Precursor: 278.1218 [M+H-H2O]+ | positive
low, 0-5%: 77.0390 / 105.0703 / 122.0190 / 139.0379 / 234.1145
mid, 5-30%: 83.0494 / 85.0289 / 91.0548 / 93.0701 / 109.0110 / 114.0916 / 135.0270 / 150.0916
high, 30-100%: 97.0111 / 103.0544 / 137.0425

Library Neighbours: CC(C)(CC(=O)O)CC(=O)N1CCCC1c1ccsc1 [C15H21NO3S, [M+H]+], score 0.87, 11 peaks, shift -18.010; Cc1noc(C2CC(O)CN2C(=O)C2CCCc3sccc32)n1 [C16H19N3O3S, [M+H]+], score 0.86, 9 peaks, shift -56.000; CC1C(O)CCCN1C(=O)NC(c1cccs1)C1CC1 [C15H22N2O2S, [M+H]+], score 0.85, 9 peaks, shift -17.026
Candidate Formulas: C15H21NO3S (+3.0 ppm), C8H18FN7O2S (+8.2 ppm), C10H19F2N5OS (-9.3 ppm); 20 CHNOPSFCl formulas within 10 ppm
Formula: C15H21NO3S
Precursor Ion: C15H20NO2S+
Fragments: 150.0916 C9H12NO+, 137.0425 C8H9S+, 135.0270 C8H7S+, 97.0111 C5H5S+, 83.0494 C5H7O+
Groups: carboxylic acid, amide, pyrrolidine, thiophene
Smiles: CC(C)(CC(=O)O)CC(=O)N1CCCC1c1cccs1
Instrument: Bruker timsTOF Pro 2
Collision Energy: 40 eV
Ccs: 159.8
